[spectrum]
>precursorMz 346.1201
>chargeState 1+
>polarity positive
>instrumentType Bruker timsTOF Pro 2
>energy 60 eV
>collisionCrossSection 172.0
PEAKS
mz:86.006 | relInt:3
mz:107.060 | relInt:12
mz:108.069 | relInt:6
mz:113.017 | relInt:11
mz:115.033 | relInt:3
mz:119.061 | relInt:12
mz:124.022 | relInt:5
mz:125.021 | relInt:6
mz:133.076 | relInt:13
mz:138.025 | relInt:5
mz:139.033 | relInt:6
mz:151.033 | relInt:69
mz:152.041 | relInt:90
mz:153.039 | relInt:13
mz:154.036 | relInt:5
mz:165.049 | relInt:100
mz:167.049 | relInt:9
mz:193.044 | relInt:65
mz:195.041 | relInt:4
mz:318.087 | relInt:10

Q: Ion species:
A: [M+H]+
Q: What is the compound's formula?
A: C15H18F3N3OS
Q: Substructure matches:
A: amide; imidazole; thiazole; trifluoromethyl
Q: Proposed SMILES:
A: Cc1cn2c(CCC(=O)N(CC(F)(F)F)C3CCC3)csc2n1
